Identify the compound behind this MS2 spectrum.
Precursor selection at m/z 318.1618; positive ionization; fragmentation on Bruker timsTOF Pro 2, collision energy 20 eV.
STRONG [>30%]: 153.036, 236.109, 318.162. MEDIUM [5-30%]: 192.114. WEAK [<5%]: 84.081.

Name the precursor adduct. [M+H]+
Best-fit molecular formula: C17H20FN3O2
Translate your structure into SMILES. COc1ccc(C(=O)N2CCCC(n3cc(C)cn3)C2)c(F)c1
